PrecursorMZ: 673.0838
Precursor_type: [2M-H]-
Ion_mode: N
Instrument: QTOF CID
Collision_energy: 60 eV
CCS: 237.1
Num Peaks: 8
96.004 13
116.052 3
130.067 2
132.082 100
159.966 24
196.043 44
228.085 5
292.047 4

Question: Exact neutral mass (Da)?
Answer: 337.0442
Question: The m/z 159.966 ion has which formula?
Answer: C5H4O2S2-
Question: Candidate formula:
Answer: C15H15NO4S2
Question: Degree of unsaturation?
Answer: 9
Question: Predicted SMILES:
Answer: CC1Cc2ccccc2N1S(=O)(=O)c1ccc(CC(=O)O)s1
